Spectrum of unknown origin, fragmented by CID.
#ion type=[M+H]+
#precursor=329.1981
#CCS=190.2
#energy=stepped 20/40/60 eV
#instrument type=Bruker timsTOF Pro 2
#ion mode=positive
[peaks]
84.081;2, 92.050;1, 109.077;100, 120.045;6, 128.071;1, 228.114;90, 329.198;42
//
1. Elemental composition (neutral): C18H24N4O2
2. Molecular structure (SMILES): Cc1c(CNc2ccc(C(=O)N3CCC(O)CC3)cc2)cnn1C
